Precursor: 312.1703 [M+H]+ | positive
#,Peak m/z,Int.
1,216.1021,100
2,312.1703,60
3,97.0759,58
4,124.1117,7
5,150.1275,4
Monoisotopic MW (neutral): 311.1634. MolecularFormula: C18H21N3O2. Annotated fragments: 216.1021 C13H14NO2+; 97.0759 C5H9N2+. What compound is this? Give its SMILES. CCc1ccc(N2C(=O)CC(Cn3nc(C)cc3C)C2=O)cc1. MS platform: Orbitrap ID-X. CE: NCE 20.
